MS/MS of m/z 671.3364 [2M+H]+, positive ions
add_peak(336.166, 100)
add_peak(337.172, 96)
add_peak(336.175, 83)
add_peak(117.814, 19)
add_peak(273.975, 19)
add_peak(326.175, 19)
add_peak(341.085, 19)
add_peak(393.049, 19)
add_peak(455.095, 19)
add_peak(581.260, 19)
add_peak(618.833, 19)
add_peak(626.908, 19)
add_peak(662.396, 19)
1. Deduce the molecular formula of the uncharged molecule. C20H21N3O2
2. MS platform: Bruker timsTOF Pro 2
3. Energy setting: 20 eV
4. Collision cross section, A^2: 279.0
